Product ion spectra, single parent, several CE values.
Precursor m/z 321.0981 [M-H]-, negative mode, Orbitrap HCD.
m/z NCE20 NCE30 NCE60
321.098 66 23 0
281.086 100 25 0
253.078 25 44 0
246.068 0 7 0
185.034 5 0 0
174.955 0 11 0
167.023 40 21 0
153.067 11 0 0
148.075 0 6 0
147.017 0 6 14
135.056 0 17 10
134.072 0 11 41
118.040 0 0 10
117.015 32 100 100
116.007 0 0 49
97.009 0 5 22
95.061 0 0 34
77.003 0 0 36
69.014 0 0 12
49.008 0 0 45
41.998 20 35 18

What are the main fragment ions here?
281.086 C12H11F2N4O2-; 167.023 C5H3F4N2-; 147.017 C5H2F3N2-; 135.056 C7H7N2O-; 134.072 C7H8N3-; 118.040 C6H4N3-; 95.061 C5H7N2-; 41.998 CNO-
Give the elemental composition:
C12H14F4N4O2
Proposed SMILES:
Cc1cc(C)n(CC(=O)N2N=C(C(F)F)CC2(O)C(F)F)n1
Best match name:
3,5-bis(difluoromethyl)-1-[(3,5-dimethyl-1H-pyrazol-1-yl)acetyl]-4,5-dihydro-1H-pyrazol-5-ol
